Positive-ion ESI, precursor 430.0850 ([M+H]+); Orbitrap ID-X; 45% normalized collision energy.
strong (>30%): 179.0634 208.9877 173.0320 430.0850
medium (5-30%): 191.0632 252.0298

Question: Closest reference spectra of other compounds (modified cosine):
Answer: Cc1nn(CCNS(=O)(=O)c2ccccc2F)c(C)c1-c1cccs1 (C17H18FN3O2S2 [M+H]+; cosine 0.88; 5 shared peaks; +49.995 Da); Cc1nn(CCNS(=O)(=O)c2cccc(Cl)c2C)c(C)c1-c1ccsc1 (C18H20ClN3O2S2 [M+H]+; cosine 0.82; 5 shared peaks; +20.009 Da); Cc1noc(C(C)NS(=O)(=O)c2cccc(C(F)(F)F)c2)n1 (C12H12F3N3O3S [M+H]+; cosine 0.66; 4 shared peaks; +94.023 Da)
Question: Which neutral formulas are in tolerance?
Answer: C18H18F3N3O2S2 (-3.6 ppm), C12H16F4N7O2PS (+4.0 ppm), C14H22F2N3O4PS2 (+4.6 ppm), C16H22Cl2FNO7 (+4.6 ppm); 134 CHNOPSFCl formulas within 5 ppm
Question: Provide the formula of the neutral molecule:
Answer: C18H18F3N3O2S2
Question: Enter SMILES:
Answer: Cc1nn(CCNS(=O)(=O)c2cccc(C(F)(F)F)c2)c(C)c1-c1ccsc1
